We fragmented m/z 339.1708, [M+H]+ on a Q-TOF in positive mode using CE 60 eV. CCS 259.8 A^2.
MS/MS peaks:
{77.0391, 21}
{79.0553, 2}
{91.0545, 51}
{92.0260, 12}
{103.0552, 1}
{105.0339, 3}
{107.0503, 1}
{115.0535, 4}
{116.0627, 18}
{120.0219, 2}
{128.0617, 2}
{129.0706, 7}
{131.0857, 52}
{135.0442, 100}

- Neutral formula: C20H22N2O3
- DBE: 11
- Which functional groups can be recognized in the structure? amide, methoxy, benzene ring
- Translate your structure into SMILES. COc1ccccc1C(=O)NCC(=O)NC1c2ccccc2CC1C
